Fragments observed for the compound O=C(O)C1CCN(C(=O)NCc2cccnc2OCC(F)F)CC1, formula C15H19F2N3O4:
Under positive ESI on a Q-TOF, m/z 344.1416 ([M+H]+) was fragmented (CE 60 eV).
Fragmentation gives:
80.0502,9
84.0816,45
92.0503,100
94.0659,18
112.0764,30
124.0564,9
144.0628,13
172.0580,14
